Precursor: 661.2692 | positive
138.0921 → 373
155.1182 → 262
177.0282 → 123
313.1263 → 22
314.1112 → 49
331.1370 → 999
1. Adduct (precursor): [2M+H]+
2. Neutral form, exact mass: 330.1304
3. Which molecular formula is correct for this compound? C14H17F3N4O2
4. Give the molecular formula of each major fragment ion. 314.1112 C14H15F3N3O2+, 155.1182 C8H15N2O+
5. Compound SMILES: Cc1[nH]nc(C(F)(F)F)c1C(=O)NC1CCC(=O)NC12CCC2
6. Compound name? 5-methyl-N-{6-oxo-5-azaspiro[3.5]nonan-9-yl}-3-(trifluoromethyl)-1H-pyrazole-4-carboxamide
7. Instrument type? Bruker timsTOF Pro 2
8. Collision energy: 40 eV
9. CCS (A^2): 241.0
